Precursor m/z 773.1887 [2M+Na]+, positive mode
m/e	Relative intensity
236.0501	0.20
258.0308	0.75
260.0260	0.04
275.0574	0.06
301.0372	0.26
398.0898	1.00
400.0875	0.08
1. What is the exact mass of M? 375.1001
2. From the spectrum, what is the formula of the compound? C16H17N5O4S
3. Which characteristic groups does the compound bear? amide, imide, urea, thioether, furan
4. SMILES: Cc1occc1-c1nnc(SCC(=O)NC(=O)NCc2ccco2)n1C
5. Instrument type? Bruker timsTOF Pro 2
6. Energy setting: 20/40/60 eV combined
7. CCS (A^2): 258.2
